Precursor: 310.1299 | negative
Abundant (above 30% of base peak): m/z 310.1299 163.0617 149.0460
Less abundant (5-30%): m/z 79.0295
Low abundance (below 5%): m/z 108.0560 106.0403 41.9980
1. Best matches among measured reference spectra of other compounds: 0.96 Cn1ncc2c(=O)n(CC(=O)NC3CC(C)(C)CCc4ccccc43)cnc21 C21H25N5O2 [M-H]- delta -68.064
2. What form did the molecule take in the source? [M-H]-
3. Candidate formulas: C16H25NOS2 (-1.9 ppm), C16H17N5O2 (-3.4 ppm), C9H22N5O5P (+4.2 ppm); 14 CHNOPSFCl formulas within 5 ppm
4. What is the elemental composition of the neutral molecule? C16H17N5O2
5. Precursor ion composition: C16H16N5O2-
6. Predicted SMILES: Cc1ccc(NC(=O)Cn2cnc3c(cnn3C)c2=O)cc1C
7. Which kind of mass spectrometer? Orbitrap ID-X
8. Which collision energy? merged NCE 20/30/60
